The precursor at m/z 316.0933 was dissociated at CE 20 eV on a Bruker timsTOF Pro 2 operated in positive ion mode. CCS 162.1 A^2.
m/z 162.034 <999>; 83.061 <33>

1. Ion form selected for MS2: [M+H]+
2. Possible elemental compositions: C13H15F2N3O2S (+2.3 ppm), C15H16ClF2NO2 (+7.2 ppm), C14H14N5O2P (-7.9 ppm), C10H19F2N3O2S2 (-8.4 ppm); 51 CHNOPSFCl formulas within 10 ppm
3. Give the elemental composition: C13H15F2N3O2S
4. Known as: N-[2-(3,4-difluorophenyl)propan-2-yl]-1-methyl-1H-pyrazole-5-sulfonamide
5. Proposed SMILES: Cn1nccc1S(=O)(=O)NC(C)(C)c1ccc(F)c(F)c1
